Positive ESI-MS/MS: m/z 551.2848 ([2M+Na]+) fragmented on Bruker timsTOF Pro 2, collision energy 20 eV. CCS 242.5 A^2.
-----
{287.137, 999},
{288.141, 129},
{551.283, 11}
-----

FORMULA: C14H20N2O3
FRAGMENTS: 287.137 C14H20N2NaO3+
